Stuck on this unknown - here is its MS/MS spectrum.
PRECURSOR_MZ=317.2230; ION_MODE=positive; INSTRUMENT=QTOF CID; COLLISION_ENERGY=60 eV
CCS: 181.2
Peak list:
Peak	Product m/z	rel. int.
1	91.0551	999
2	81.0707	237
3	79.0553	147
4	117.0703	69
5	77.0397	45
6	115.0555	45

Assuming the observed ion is [M+H]+, M is 317.2230 - 1.0073 = 316.2157 Da.
Searched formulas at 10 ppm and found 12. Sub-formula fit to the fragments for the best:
C12H28N8S -0.1 ppm, 93%
C16H29FN2O3 -1.6 ppm, 96%
C19H28N2O2 +2.0 ppm, 100%
C12H25FN8O +6.9 ppm, 96%
Chosen: C19H28N2O2. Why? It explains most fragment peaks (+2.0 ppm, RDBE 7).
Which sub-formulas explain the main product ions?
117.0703 C9H9+, loss of C10H20N2O2
91.0551 C7H7+, loss of C12H22N2O2; benzyl/tropylium
81.0707 C6H9+, loss of C13H20N2O2
79.0553 C6H7+, loss of C13H22N2O2
77.0397 C6H5+, loss of C13H24N2O2; phenyl
Structural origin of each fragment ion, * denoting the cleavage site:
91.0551 *Cc1ccccc1
79.0553 *c1ccccc1
77.0397 *c1ccccc1
Everything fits O=C(NC1CCC(O)CC1)NC1CCC(Cc2ccccc2)C1, a C19H28N2O2 molecule.
